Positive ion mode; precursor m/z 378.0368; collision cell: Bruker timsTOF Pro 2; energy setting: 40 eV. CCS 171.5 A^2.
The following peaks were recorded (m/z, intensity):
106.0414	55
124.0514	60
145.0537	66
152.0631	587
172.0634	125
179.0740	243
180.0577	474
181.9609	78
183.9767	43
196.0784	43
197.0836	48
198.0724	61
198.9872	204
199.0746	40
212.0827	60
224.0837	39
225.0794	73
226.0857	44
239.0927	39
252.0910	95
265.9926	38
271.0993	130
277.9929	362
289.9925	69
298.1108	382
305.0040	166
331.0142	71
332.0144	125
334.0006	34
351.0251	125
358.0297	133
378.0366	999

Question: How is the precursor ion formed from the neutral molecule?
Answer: [M+H]+
Question: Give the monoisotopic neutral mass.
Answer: 377.0288
Question: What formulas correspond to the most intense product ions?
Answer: 358.0297 C15H13BrN5O+, 332.0144 C13H11BrN5O+, 298.1108 C15H13FN5O+, 265.9926 C10H9BrN3O+
Question: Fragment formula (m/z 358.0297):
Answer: C15H13BrN5O+
Question: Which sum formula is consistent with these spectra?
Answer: C15H13BrFN5O
Question: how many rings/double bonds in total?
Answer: 11
Question: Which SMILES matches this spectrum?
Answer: FCCn1cc(Nc2cc(Oc3ccccc3Br)ncn2)cn1
